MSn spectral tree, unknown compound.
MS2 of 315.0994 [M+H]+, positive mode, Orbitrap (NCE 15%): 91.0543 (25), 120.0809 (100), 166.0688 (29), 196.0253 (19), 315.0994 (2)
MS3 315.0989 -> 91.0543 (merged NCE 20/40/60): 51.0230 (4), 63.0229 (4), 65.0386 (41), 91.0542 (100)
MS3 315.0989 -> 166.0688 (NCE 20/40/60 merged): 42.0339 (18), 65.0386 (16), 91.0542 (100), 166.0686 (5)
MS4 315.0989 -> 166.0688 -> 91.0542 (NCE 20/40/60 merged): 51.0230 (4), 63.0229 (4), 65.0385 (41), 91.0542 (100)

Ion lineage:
C17H19N2S2+ -(C10H12N2S2)-> C7H7+
C17H19N2S2+ -(C8H7NS)-> C9H12NS+ -(C2H5NS)-> C7H7+
- Formula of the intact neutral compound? C17H18N2S2
- Class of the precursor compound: Benzenoids > Benzene and substituted derivatives > Benzylamines
- Propose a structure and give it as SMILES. S=C1SCN(Cc2ccccc2)CN1Cc1ccccc1
- Annotated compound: Sulbentine
